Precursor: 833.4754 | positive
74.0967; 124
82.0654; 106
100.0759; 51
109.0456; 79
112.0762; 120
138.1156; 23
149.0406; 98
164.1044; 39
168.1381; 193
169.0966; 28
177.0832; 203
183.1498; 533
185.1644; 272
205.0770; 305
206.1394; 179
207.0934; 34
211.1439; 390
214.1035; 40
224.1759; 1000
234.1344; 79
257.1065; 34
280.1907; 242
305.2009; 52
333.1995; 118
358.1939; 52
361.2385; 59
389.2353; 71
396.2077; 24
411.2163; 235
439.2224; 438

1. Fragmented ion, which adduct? [2M+H]+
2. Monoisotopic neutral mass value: 416.2336
3. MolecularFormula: C21H29FN6O2
4. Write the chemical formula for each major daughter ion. 211.1439 C11H19N2O2+, 206.1394 C10H16N5+, 185.1644 C10H21N2O+, 183.1498 C10H19N2O+, 168.1381 C10H18NO+, 112.0762 C6H10NO+, 82.0654 C5H8N+, 74.0967 C4H12N+
5. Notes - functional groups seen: amide, benzene ring, piperidine, aryl fluoride
6. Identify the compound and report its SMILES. Cc1nnnn1C(Cc1ccc(F)cc1)C(=O)N1CCC(C(=O)N(C)C(C)C)CC1
7. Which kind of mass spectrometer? Bruker timsTOF Pro 2
8. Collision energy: 60 eV
9. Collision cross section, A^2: 288.2
